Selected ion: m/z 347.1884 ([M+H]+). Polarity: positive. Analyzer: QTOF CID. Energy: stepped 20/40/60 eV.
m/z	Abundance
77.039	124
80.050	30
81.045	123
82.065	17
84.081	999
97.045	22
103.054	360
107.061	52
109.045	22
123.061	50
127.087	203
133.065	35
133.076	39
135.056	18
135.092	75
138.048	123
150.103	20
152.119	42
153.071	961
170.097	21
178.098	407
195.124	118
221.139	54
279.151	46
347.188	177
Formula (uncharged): C18H23FN4O2. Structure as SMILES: COc1cccc(F)c1C(C)NC(=O)N1CCCCC1c1cn[nH]c1.
